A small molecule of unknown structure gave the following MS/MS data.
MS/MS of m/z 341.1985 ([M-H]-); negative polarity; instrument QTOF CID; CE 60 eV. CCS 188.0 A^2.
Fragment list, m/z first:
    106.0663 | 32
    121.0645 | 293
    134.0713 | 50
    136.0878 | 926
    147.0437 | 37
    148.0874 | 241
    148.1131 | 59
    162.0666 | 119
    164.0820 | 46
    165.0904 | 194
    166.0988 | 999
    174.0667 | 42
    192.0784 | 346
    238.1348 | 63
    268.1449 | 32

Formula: C19H26N4O2
SMILES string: CC(C)c1cccc(N(C)C(=O)Cc2nnc(C3CCOCC3)[nH]2)c1
